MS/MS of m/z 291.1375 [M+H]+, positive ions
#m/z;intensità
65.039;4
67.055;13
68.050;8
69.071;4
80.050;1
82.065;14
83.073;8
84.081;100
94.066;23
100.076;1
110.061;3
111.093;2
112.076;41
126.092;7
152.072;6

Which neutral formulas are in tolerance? C12H22N2O4S (+0.7 ppm), C14H24Cl2N2 (-4.9 ppm), C8H21F2N4O3P (-5.9 ppm); 29 CHNOPSFCl formulas within 10 ppm
Top-ranked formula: C12H22N2O4S
Which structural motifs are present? amide; sulfone; piperidine
Structural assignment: CC(C)CS(=O)(=O)CC(=O)N1CCCC(C(N)=O)C1
MS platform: Bruker timsTOF Pro 2
Which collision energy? 60 eV
Collision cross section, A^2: 163.4
